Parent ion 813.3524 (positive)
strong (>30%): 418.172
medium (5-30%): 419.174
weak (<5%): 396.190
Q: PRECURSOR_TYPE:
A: [2M+Na]+
Q: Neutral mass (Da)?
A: 395.1821
Q: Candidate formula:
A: C20H24F3N3O2
Q: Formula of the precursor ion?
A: C40H48F6N6NaO4+
Q: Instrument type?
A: Bruker timsTOF Pro 2
Q: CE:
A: 20 eV
Q: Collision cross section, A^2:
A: 267.6
